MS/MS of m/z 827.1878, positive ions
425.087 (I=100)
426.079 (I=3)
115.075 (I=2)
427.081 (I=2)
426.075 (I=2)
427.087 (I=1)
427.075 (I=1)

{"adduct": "[2M+Na]+", "neutral_mass": "402.0998", "formula": "C18H18N4O5S", "groups": "amide; methoxy; sulfonamide; benzene ring", "smiles": "COc1ccc(NC(C)=O)cc1NC(=O)CN1C=Nc2ccccc2S1(=O)=O", "instrument": "Bruker timsTOF Pro 2", "collision_energy": "40 eV", "ccs": "260.9"}
